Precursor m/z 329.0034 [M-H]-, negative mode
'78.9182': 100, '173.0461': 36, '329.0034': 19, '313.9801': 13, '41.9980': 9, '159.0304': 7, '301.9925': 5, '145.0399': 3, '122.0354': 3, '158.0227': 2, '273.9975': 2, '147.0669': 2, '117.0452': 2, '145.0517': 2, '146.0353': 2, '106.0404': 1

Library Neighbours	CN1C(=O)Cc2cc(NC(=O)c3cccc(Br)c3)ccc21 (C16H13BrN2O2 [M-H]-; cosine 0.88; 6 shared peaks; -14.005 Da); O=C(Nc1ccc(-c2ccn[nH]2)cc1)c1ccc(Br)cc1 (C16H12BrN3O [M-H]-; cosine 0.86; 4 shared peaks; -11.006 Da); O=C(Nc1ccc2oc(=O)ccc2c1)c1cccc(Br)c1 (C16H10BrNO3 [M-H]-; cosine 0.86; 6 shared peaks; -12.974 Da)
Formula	C14H11BrN4O
Smiles	Cc1cc2ncc(NC(=O)c3cccc(Br)c3)cn2n1
Instrument	Orbitrap ID-X
Collision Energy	NCE 45%
